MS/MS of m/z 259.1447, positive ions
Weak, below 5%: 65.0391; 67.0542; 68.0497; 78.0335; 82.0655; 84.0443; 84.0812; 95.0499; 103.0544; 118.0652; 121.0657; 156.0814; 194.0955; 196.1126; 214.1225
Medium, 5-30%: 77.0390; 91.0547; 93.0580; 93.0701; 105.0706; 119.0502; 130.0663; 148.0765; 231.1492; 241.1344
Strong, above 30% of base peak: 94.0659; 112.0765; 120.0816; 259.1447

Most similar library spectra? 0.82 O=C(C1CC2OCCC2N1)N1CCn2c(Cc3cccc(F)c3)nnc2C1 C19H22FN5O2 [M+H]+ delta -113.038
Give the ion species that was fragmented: [M+H-CH3OH]+
Provide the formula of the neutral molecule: C16H22N2O3
Deduce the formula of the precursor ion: C15H19N2O2+
Identify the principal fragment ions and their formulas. 120.0816 C8H10N+; 112.0765 C6H10NO+; 94.0659 C6H8N+; 91.0547 C7H7+; 77.0390 C6H5+
Write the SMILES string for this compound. O=C(NCc1ccccc1COC)C1CC2OCCC2N1
Instrument: Bruker timsTOF Pro 2
Collision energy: stepped 20/40/60 eV
CCS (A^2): 154.1
